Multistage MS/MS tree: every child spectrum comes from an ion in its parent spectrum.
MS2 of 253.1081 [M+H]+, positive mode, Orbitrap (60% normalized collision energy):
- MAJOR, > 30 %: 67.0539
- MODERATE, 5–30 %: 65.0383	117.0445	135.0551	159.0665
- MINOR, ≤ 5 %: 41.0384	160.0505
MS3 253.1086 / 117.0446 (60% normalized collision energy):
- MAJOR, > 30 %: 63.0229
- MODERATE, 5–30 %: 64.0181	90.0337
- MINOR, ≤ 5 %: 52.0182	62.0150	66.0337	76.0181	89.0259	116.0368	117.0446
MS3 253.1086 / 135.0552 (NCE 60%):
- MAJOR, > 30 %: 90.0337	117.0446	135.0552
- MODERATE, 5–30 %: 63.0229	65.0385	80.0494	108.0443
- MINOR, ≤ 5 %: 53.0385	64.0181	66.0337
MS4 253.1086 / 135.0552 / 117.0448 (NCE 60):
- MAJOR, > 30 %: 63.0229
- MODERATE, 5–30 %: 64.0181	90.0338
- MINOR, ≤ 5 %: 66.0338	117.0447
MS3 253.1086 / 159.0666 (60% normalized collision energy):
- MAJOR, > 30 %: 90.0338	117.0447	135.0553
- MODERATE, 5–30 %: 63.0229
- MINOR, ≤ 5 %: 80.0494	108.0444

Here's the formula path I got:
C14H13N4O+, minus C7H8N2O gives C7H5N2+
C14H13N4O+, minus C7H6N2 gives C7H7N2O+, minus H2O gives C7H5N2+
C14H13N4O+, minus C6H6O gives C8H7N4+
1. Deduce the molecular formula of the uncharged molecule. C14H12N4O
2. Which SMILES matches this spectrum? C1=CCC(c2nc(-c3nccc4[nH]ccc34)no2)C1
